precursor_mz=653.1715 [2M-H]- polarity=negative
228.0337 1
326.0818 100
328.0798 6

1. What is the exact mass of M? 327.0889
2. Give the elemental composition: C13H17N3O5S
3. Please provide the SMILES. N1CCN(S(=O)(=O)c2cccc(C(=O)NOCC)c2)CC1=O
4. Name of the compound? N-ethoxy-3-[(3-oxopiperazin-1-yl)sulfonyl]benzamide
5. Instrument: Bruker timsTOF Pro 2
6. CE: 20 eV
7. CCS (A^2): 233.2
